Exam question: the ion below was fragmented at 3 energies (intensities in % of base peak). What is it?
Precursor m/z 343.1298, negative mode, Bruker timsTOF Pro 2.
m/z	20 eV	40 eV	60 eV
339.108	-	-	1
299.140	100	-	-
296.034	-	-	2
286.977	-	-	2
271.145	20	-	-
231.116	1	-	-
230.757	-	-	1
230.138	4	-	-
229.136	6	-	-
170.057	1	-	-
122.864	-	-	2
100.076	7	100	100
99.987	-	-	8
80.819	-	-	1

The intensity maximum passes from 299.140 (C17H19N2O3-) at low energy to 100.076 (C5H10NO-) at high energy.
What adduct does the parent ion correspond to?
[M-H]-
Note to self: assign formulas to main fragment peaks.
299.140 C17H19N2O3-; 271.145 C16H19N2O2-; 100.076 C5H10NO-
Composition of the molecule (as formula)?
C18H20N2O5
Identify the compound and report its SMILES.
CC(=O)N(Cc1ccc(NC(=O)c2cc(C(=O)O)co2)cc1)C(C)C
Library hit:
5-[(4-{[N-(propan-2-yl)acetamido]methyl}phenyl)carbamoyl]furan-3-carboxylic acid
